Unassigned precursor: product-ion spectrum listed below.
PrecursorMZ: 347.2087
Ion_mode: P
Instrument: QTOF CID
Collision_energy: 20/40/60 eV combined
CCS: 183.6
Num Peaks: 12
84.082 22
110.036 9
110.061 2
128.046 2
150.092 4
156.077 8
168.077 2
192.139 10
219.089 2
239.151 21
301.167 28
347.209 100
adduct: [M+H]+
precursor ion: C18H27N4O3+
neutral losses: C2H6O (ethanol) to 301.167
formula: C18H26N4O3
groups: ester, amide, piperidine, pyrazole
smiles: CCOC(=O)c1c[nH]n(C2CCN(C(=O)CC3C=CCC3)CC2)c1=N
